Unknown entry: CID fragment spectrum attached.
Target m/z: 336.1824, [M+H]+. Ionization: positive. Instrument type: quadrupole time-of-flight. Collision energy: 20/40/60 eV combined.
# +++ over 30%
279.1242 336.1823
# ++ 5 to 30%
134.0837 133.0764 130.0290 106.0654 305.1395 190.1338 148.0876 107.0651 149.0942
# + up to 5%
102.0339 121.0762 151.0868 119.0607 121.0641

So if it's [M+H]+, the molecule itself is 336.1824 - 1.0073 = 335.1751 Da.
10 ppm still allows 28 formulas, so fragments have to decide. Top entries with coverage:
C11H23ClFN9 +0.7 ppm, 78%
C19H21N5O +1.5 ppm, 95%
C11H25N7O3S +3.5 ppm, 71%
C14H21F4N5 +5.4 ppm, 86%
C18H25NO5 +5.5 ppm, 63%
C19H21N5O accounts for the largest share of fragment intensity and is selected (+1.5 ppm, RDBE 12).
Fragment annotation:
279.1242 C16H15N4O+, loss of C3H7N
134.0837 C8H10N2+, loss of C11H12N3O
133.0764 C8H9N2+, loss of C11H13N3O
130.0290 C8H4NO+, loss of C11H18N4
106.0654 C7H8N+, loss of C12H14N4O
Product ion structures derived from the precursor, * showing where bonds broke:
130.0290 *C(=O)c1ccc(C#N)cc1
Output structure CN1CCN(c2ccc(CNC(=O)c3ccc(C#N)cc3)cn2)CC1, formula C19H21N5O.
